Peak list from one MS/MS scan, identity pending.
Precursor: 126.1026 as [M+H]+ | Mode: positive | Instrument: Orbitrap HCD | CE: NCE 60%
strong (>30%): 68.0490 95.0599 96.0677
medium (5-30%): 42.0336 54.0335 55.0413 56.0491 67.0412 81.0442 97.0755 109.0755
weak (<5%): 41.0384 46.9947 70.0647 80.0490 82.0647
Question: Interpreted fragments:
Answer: 109.0755 C6H9N2+; 97.0755 C5H9N2+; 96.0677 C5H8N2+; 95.0599 C5H7N2+; 81.0442 C4H5N2+; 42.0336 C2H4N+
Question: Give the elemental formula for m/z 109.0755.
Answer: C6H9N2+
Question: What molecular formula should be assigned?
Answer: C6H11N3
Question: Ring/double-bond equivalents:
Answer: 3
Question: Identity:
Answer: 3-Methylhistamine
Question: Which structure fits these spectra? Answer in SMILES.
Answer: Cn1cncc1CCN
